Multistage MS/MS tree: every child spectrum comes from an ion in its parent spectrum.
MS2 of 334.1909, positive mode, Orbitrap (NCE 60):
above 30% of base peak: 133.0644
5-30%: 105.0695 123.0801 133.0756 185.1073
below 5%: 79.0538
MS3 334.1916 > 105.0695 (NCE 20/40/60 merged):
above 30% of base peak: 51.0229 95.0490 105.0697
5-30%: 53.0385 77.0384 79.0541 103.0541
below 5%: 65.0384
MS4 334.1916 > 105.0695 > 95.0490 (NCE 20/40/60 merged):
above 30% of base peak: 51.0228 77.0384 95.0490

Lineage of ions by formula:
C21H24N3O+ -(C13H15N3O)-> C8H9+
How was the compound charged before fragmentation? [M+H]+
Write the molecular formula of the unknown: C21H23N3O
Elucidated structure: n1c(C2CCCN(C(=O)c3ccc(C)c(C)c3)C2)[nH]c2ccccc12
Identify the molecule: 2-[1-(3,4-dimethylbenzoyl)piperidin-3-yl]-1H-1,3-benzodiazole
